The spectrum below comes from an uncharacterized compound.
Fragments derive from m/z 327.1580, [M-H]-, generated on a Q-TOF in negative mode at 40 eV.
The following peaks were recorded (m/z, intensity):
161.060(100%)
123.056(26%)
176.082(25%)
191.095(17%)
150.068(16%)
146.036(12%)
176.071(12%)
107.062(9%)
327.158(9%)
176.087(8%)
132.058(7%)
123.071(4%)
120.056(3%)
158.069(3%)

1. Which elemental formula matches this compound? C16H20N6O2
2. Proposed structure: Cc1cc(C(=O)NC2CC(=O)N(C)C2c2ccnn2C)nc(C)n1
